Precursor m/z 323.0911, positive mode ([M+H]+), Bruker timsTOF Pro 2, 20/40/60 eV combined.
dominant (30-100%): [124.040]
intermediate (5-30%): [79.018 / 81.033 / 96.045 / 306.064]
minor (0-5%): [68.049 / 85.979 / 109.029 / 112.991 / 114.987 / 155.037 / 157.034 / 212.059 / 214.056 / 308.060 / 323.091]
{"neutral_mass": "322.0833", "formula": "C14H15ClN4O3", "fragments": "124.040 C6H6NO2+; 96.045 C5H6NO+; 79.018 C5H3O+", "smiles": "CC(C)c1ncc(Cl)c(C(=O)NCc2ccc(C(N)=O)o2)n1"}
